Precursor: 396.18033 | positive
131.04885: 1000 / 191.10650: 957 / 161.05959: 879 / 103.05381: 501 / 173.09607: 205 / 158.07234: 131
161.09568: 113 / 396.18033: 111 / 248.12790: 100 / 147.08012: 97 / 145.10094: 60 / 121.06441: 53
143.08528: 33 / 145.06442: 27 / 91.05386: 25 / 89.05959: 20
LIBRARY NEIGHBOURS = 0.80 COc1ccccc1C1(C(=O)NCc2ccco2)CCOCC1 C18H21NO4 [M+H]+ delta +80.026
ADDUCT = [M+H-H2O]+
NEUTRAL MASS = 413.1838
FORMULA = C23H27NO6
FRAGMENTS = 191.10650 C12H15O2+; 173.09607 C12H13O+; 161.05959 C10H9O2+; 131.04885 C9H7O+; 103.05381 C8H7+
SMILES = COc1ccccc1C1(C(=O)NCCC(O)c2ccc3c(c2)OCO3)CCOCC1
INSTRUMENT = Orbitrap ID-X
COLLISION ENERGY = NCE 20/30/60 merged
